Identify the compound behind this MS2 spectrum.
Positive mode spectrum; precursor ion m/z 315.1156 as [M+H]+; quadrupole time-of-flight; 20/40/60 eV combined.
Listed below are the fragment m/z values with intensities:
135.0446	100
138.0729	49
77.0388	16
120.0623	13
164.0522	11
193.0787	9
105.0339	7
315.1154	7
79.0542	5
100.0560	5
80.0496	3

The [M+H]+ assignment implies a neutral mass of 315.1156 - 1.0073 = 314.1083 Da.
Taking C14H16F2N2O4 from the 53 candidates at 10 ppm (+1.6 ppm error, RDBE 7).
Sub-formulas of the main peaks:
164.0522 C6H8F2NO2+, loss of C8H9NO2
138.0729 C5H10F2NO+, loss of C9H7NO3
135.0446 C8H7O2+, loss of C6H10F2N2O2; methylenedioxybenzyl or methoxybenzoyl
120.0623 C5H8F2N+, loss of C9H9NO4
77.0388 C6H5+, loss of C8H12F2N2O4; phenyl
The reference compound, O=C(NCc1ccc2c(c1)OCO2)N1CC(F)(F)CC1CO, has the formula C14H16F2N2O4.
